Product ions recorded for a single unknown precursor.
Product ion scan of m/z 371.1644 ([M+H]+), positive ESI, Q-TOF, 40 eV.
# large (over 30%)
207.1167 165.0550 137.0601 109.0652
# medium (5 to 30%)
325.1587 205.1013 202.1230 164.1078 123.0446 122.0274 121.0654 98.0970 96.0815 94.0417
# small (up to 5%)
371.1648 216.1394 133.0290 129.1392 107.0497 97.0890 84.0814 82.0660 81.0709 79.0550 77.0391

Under [M+H]+, neutral M equals 371.1644 - 1.0073 = 370.1571 Da.
There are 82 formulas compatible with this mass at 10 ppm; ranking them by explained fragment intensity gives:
C15H20F2N6O3 +1.7 ppm, 100%
C13H22F4N6S +2.3 ppm, 100%
C17H26N2O5S +2.4 ppm, 100%
C19H23N4O2P +3.4 ppm, 100%
C15H23FN6O2S -4.3 ppm, 100%
Spectrum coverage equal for C17H26N2O5S and C15H20F2N6O3. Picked C17H26N2O5S, +2.4 ppm, RDBE 6.
Sub-formulas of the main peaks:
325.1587 C16H25N2O3S+, loss of formic acid (or H2O + CO) (CH2O2)
165.0550 C9H9O3+, loss of C8H18N2O2S
137.0601 C8H9O2+, loss of C9H18N2O3S
121.0654 C8H9O+, loss of C9H18N2O4S
109.0652 C7H9O+, loss of C10H18N2O4S
98.0970 C6H12N+, loss of C11H15NO5S
94.0417 C6H6O+, loss of C11H21N2O4S
Bond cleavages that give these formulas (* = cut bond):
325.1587 *C(c1cccc(OC)c1)N1CCCC(CN(C)S(C)(=O)=O)C1
165.0550 *C(C(=O)O)c1cccc(OC)c1
137.0601 *c1cccc(C(*)C(=O)O)c1
121.0654 *C(*)c1cccc(OC)c1
The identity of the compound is COc1cccc(C(C(=O)O)N2CCCC(CN(C)S(C)(=O)=O)C2)c1, formula C17H26N2O5S.
